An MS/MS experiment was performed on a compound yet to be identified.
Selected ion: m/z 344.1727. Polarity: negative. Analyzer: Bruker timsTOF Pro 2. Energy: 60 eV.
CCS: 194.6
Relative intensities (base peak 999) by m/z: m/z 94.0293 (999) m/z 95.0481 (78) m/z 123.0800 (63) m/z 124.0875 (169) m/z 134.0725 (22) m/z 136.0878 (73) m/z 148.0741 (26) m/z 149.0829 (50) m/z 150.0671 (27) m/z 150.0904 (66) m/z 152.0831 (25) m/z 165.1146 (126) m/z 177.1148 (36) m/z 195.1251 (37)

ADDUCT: [M-H]-
FORMULA: C17H23N5O3
SMILES: CCCc1n[nH]c(C2CN(C(=O)CCn3ccccc3=O)CCO2)n1
NAME: 1-{3-oxo-3-[2-(3-propyl-1H-1,2,4-triazol-5-yl)morpholin-4-yl]propyl}-1,2-dihydropyridin-2-one
